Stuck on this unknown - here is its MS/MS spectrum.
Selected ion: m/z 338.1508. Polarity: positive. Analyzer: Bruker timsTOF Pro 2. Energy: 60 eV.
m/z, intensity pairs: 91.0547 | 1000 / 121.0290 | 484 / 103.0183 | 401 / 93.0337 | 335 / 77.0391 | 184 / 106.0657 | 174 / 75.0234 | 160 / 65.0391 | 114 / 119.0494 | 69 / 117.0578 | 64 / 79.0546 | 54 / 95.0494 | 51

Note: [M+H]+ assumed; M = 338.1508 - 1.0073 = 337.1435 Da.
Filtering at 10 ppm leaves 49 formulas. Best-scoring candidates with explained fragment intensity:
C16H20FN3O4 -0.8 ppm, 100%
C17H24NO4P -2.3 ppm, 100%
C19H19N3O3 +2.6 ppm, 100%
C18H24ClNO3 -2.8 ppm, 100%
C14H20ClN7O +5.2 ppm, 100%
Parsimony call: C19H19N3O3 (+2.6 ppm, RDBE 12) beats C16H20FN3O4, which covers the fragments equally but needs more heteroatom kinds.
The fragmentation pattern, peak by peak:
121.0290 C7H5O2+, loss of C12H15N3O
119.0494 C8H7O+, loss of C11H13N3O2
106.0657 C7H8N+, loss of C12H12N2O3
103.0183 C7H3O+, loss of C12H17N3O2
93.0337 C6H5O+, loss of C13H15N3O2
91.0547 C7H7+, loss of C12H13N3O3; benzyl/tropylium
77.0391 C6H5+, loss of C13H15N3O3; phenyl
75.0234 C6H3+, loss of C13H17N3O3
65.0391 C5H5+, loss of C14H15N3O3
This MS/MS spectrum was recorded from CNC(=O)c1ccc(OC(C)c2nc(Cc3ccccc3)no2)cc1, which has the formula C19H19N3O3.
